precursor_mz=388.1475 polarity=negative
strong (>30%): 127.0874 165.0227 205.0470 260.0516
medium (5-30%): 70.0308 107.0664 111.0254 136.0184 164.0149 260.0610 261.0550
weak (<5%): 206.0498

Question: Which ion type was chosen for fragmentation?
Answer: [M-H]-
Question: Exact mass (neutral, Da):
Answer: 389.1551
Question: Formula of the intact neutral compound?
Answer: C20H21F2N3O3
Question: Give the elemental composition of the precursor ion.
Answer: C20H20F2N3O3-
Question: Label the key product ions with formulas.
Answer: 205.0470 C12H7F2O-; 165.0227 C8H4FNO2-; 164.0149 C8H3FNO2-; 127.0874 C6H11N2O-; 111.0254 C6H4FO-
Question: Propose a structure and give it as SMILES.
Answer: CCN1CCN(C(=O)NCc2ccc(Oc3ccccc3F)c(F)c2)CC1=O
Question: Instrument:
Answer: Bruker timsTOF Pro 2
Question: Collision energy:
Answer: 40 eV
Question: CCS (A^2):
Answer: 199.8
